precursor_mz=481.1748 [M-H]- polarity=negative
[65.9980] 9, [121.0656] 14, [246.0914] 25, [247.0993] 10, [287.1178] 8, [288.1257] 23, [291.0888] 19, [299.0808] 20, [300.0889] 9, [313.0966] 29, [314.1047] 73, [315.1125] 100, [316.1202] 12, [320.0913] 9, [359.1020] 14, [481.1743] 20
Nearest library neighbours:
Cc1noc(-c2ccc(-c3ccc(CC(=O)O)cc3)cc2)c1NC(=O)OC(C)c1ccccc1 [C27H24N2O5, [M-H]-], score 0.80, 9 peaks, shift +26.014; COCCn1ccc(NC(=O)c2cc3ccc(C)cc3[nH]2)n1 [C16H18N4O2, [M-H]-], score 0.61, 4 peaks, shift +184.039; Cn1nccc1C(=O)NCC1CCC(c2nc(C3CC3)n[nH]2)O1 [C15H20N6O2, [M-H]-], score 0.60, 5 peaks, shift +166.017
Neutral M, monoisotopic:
482.1842
Formula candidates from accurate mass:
C25H30N4O2S2 (+2.2 ppm), C29H26N2O5 (-4.3 ppm), C21H33ClF6OS (-5.0 ppm); 160 CHNOPSFCl formulas within 5 ppm
Assigned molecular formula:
C29H26N2O5
Elemental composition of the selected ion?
C29H25N2O5-
Sum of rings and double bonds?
18
2D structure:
n1oc(-c2ccc(-c3ccc(C4(C(=O)O)CC4)cc3)cc2)c(NC(=O)OC(C)c2ccccc2)c1C
Which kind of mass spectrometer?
Orbitrap ID-X
Collision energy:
merged NCE 20/30/60
